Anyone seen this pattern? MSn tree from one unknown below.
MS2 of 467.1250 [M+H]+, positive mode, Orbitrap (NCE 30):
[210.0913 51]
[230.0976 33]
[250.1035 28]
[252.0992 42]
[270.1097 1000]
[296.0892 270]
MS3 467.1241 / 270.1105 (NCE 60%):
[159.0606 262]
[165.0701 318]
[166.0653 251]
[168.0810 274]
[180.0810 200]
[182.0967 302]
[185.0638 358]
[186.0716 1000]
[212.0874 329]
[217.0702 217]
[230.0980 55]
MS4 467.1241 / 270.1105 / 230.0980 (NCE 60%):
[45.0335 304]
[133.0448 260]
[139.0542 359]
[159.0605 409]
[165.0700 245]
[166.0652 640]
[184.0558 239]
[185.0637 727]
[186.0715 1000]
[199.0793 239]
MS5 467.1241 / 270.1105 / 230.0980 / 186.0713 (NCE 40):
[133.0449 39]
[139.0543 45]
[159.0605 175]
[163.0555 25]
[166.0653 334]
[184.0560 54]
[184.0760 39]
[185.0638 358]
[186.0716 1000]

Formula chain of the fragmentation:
C22H22F3N2O4S+, minus C8H7NO3S gives C14H15F3NO+, minus F2H2 gives C14H13FNO+, minus C2H4O gives C12H9FN+
Give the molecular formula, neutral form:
C22H21F3N2O4S
Structural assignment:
Cc1c(C(=O)Nc2ccc(S(C)(=O)=O)cc2)cn(CCO)c1-c1ccccc1C(F)(F)F
Known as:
Esaxerenone
